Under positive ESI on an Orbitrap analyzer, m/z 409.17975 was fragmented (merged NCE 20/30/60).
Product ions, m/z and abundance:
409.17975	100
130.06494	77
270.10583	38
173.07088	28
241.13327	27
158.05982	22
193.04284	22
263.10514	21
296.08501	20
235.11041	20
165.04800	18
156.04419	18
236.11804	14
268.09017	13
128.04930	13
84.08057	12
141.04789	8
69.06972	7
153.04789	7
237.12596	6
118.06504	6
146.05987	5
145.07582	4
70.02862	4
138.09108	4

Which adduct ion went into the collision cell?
[M+H]+
Which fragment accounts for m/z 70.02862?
C3H4NO+
Precursor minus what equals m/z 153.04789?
C14H16N4O
Molecular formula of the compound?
C21H24N6OS
Report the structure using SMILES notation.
Cc1cc(C)nc(SCc2c(C(=O)NC3CCCC3)nnn2-c2ccccc2)n1
